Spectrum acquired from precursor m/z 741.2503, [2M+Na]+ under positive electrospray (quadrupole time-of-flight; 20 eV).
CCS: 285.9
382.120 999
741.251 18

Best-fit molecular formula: C18H21N3O3S. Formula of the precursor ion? C36H42N6NaO6S2+.
